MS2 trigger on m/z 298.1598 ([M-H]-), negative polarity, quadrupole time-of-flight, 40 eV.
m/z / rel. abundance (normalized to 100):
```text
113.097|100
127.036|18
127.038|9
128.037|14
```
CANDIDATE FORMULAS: C14H25N3O2S (+1.1 ppm), C13H27ClFNO3 (+2.4 ppm), C9H20F3N7O (-3.6 ppm), C12H24F3N3S (+9.3 ppm); 19 CHNOPSFCl formulas within 10 ppm
FORMULA: C14H25N3O2S
FRAGMENTS: 113.097 C7H13O-
RDBE: 4
SMILES: Cc1ncc(CNC(=O)NCC(C)(C)C(O)C(C)C)s1
